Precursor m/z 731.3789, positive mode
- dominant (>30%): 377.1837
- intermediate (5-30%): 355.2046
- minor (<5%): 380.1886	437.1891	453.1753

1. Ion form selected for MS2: [2M+Na]+
2. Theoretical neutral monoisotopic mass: 354.1943
3. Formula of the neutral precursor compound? C21H26N2O3
4. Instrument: Bruker timsTOF Pro 2
5. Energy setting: 20/40/60 eV combined
6. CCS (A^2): 266.9
